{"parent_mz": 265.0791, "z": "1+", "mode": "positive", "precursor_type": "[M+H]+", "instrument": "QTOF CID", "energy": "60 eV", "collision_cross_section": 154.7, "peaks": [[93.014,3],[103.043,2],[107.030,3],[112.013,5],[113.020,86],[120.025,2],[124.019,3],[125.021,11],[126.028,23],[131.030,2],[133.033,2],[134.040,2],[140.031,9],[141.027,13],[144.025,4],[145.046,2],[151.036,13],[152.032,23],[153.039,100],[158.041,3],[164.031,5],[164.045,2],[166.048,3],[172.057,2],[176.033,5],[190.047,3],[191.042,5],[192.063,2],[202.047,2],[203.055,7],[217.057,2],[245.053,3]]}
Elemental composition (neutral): C13H10F2N2O2
Resolved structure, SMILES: O=C(O)c1nn(-c2cccc(F)c2F)c2c1CCC2
Compound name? 1-(2,3-difluorophenyl)-1H,4H,5H,6H-cyclopenta[c]pyrazole-3-carboxylic acid
